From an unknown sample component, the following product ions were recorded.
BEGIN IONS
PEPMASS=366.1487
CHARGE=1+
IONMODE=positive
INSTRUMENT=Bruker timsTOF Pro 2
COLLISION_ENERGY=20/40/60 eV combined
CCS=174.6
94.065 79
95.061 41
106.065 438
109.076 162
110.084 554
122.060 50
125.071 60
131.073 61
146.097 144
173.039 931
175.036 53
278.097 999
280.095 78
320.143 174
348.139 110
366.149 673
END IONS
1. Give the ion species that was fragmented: [M+H]+
2. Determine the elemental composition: C17H23N3O4S
3. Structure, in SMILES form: CCC(Cc1ccc(NS(=O)(=O)c2c(C)nn(C)c2C)cc1)C(=O)O
